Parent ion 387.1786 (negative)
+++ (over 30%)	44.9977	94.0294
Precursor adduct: [M+HCOO]-. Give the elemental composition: C17H22N6O2. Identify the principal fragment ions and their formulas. 94.0294 C5H4NO-. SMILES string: Cc1nc2n(n1)CC(NC(=O)N1CCC(Oc3ccncc3)C1)CC2. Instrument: Orbitrap ID-X. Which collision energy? 60% (normalized).
